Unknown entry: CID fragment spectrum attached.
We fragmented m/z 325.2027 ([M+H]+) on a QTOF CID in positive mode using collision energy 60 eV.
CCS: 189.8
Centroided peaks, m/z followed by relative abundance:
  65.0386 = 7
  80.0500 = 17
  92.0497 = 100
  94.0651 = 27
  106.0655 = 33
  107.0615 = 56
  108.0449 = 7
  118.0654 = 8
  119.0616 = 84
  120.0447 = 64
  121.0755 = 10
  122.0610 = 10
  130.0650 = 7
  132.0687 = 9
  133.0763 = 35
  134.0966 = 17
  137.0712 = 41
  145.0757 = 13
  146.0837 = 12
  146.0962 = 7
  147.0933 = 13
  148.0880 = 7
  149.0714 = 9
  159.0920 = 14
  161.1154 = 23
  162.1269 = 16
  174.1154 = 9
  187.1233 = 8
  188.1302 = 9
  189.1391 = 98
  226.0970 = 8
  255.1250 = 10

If [M+H]+ is correct, the neutral compound is 325.2027 - 1.0073 = 324.1954 Da.
Searched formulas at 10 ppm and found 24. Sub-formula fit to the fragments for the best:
C19H24N4O +1.3 ppm, 97%
C16H25FN4O2 -2.3 ppm, 98%
C17H29N2O2P -3.8 ppm, 97%
C16H28N4OS -9.1 ppm, 95%
Fragment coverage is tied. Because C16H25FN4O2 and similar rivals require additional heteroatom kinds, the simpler C19H24N4O is chosen (+1.3 ppm; RDBE 10).
Subformula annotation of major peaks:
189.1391 C12H17N2+, loss of C7H8N2O
120.0447 C7H6NO+, loss of C12H19N3
119.0616 C7H7N2+, loss of C12H18N2O
107.0615 C6H7N2+, loss of C13H18N2O
92.0497 C6H6N+, loss of C13H19N3O
The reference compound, Cc1ccc(C(=O)NCc2ccc(N3CCC(C)CC3)nc2)cn1, has the formula C19H24N4O.
